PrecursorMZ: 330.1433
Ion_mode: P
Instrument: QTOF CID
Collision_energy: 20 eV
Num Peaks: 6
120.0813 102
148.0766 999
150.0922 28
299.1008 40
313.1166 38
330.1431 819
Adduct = [M+H]+
Neutral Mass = 329.1351
Formula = C15H18F3N3O2
Fragments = 313.1166 C15H16F3N2O2+; 299.1008 C14H14F3N2O2+; 120.0813 C8H10N+
Neutral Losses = H3N (ammonia) to 313.1166; CH5N (methylamine) to 299.1008
Groups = amide, tertiary amine, benzene ring, pyrrolidine, trifluoromethyl
Smiles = c1cc(CN2CC(C(N)=O)C(C(F)(F)F)C2)ccc1C(=O)NC
Name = (3S,4S)-1-{[4-(methylcarbamoyl)phenyl]methyl}-4-(trifluoromethyl)pyrrolidine-3-carboxamide
